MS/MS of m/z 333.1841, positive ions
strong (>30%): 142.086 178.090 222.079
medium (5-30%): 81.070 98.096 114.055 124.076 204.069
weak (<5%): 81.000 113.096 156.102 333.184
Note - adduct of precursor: [M+H]+
Molecule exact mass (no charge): 332.1770
Formula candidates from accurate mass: C15H28N2O4S (-0.5 ppm), C15H25F5O2 (-1.9 ppm), C23H24O2 (-2.4 ppm), C17H29ClO4 (+4.2 ppm), C16H24N6S (-4.5 ppm); 17 CHNOPSFCl formulas within 5 ppm
MolecularFormula: C15H28N2O4S
Assign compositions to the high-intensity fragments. 204.069 C8H14NO3S+; 178.090 C7H16NO2S+; 142.086 C7H12NO2+; 124.076 C7H10NO+; 98.096 C6H12N+; 81.070 C6H9+
2D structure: CS(=O)(=O)C1CCCN(C(=O)NCCC2CCOCC2)CC1
Which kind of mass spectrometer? Orbitrap ID-X
Which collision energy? NCE 30%
